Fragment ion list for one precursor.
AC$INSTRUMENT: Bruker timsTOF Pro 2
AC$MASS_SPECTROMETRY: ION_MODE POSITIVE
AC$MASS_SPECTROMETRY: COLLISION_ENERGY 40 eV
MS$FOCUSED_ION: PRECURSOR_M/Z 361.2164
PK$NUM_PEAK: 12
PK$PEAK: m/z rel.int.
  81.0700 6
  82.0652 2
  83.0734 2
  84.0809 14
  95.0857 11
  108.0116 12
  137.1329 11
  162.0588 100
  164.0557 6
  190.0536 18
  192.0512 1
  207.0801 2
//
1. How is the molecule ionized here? [M+H]+
2. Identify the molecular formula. C17H32N2O4S
3. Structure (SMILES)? CC1CC(C)(C)CC(CO)(NC(=O)C2CCN(S(C)(=O)=O)CC2)C1
